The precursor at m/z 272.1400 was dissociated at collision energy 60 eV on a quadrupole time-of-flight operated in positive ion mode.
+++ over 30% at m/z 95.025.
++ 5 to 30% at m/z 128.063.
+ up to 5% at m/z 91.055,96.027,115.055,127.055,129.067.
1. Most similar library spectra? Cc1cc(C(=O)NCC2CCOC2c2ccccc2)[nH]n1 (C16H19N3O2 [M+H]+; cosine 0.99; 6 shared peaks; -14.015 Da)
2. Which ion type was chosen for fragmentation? [M+H]+
3. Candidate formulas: C12H18FN3O3 (-1.8 ppm), C15H17N3O2 (+2.4 ppm), C10H18ClN7 (+5.5 ppm), C7H22ClN7S (-6.9 ppm), C8H22FN5S2 (+9.8 ppm); 18 CHNOPSFCl formulas within 10 ppm
4. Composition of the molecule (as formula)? C15H17N3O2
5. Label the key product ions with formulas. 128.063 C10H8+, 115.055 C9H7+, 95.025 C4H3N2O+
6. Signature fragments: 91.055 = benzyl/tropylium
7. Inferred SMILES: O=C(NCC1CCOC1c1ccccc1)c1cc[nH]n1
